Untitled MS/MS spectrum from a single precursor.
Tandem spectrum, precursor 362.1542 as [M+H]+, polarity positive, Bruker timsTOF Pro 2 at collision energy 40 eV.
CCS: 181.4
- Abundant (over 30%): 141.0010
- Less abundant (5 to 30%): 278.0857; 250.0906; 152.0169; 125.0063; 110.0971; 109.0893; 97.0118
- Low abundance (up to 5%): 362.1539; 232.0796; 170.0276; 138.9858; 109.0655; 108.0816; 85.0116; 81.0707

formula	C18H23N3O3S
smiles	CC(C)c1noc(C23CCCC2CN(Cc2ccsc2C(=O)O)C3)n1
